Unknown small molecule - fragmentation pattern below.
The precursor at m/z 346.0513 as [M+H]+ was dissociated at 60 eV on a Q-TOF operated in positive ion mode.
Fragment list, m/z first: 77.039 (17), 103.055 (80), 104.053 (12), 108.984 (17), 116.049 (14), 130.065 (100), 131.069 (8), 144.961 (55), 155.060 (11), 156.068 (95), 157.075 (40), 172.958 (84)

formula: C17H13Cl2N3O
smiles: O=C(NCc1ccccc1-n1ccnc1)c1c(Cl)cccc1Cl
